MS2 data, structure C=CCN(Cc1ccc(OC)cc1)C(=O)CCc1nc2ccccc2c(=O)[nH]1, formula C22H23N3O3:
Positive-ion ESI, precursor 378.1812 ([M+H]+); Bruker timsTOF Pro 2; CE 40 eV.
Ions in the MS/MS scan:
over 30%	121.0655
5 to 30%	173.0715, 201.0663
up to 5%	77.0393
